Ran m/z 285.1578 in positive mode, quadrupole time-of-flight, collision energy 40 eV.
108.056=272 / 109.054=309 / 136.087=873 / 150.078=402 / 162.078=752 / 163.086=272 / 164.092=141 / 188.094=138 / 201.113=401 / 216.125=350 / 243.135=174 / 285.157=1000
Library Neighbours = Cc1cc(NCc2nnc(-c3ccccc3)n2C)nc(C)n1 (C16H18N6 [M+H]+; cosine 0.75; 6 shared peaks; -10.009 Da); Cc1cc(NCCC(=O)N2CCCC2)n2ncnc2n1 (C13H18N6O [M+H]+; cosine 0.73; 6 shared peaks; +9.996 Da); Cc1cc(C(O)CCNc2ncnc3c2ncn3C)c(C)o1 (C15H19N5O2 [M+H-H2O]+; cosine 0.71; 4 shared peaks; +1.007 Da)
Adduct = [M+H]+
Formula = C13H16N8
Fragments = 216.125 C11H14N5+, 201.113 C11H13N4+, 164.092 C7H10N5+, 163.086 C7H9N5+, 162.078 C7H8N5+, 150.078 C6H8N5+, 136.087 C7H10N3+, 108.056 C5H6N3+
Name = 1-{5-methyl-[1,2,4]triazolo[1,5-a]pyrimidin-7-yl}-3-(4H-1,2,4-triazol-3-yl)piperidine
Smiles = Cc1cc(N2CCCC(c3nnc[nH]3)C2)n2ncnc2n1
